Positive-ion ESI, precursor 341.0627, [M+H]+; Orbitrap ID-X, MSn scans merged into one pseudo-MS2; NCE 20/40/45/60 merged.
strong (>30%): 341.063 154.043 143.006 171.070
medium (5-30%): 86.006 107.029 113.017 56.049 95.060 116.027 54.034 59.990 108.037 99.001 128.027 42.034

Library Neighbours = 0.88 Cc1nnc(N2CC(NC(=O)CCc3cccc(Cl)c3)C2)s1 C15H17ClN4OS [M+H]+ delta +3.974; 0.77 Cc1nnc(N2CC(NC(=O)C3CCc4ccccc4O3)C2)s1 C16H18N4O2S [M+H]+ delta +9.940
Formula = C14H14ClFN4OS
Precursor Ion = C14H15ClFN4OS+
Smiles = Cc1nnc(N2CC(NC(=O)Cc3c(F)cccc3Cl)C2)s1
